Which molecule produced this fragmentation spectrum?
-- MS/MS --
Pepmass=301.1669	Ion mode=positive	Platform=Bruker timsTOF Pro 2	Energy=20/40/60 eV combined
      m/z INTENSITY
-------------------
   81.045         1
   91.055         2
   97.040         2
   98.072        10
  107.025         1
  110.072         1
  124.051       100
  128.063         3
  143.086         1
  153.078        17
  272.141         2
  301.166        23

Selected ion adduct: [M+H]+. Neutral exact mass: 300.1586. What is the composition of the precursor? C16H21N4O2+. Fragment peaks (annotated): 153.078 C6H9N4O+, 124.051 C5H6N3O+, 98.072 C4H8N3+. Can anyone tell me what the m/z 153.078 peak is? C6H9N4O+. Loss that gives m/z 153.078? C10H12O. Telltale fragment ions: 91.055 = benzyl/tropylium. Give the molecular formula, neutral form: C16H20N4O2. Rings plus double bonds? 9. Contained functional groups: amide, aniline nitrogen, benzene ring, pyrazole. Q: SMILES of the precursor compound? Cn1ncc(C(=O)NCC2CCOC2c2ccccc2)c1N.
